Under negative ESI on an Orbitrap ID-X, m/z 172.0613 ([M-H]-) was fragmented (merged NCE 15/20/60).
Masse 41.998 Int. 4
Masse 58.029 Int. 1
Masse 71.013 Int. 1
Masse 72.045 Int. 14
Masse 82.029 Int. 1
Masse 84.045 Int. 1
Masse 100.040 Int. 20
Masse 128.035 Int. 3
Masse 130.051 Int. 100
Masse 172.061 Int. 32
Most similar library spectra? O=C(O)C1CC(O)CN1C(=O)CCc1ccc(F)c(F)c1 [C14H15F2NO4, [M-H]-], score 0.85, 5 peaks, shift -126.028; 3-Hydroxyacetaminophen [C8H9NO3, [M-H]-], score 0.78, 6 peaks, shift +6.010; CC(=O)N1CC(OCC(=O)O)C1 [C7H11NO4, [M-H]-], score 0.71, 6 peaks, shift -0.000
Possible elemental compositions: C7H11NO4 (-1.3 ppm)
Identify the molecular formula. C7H11NO4
Note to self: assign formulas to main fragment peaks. 130.051 C5H8NO3-, 100.040 C4H6NO2-, 72.045 C3H6NO-, 41.998 CNO-
What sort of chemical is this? Carboxylic acids and derivatives / Amino acids, peptides, and analogues
What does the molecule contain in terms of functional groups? carboxylic acid; amide; alcohol; pyrrolidine
Output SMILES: CC(=O)N1CC(O)CC1C(=O)O
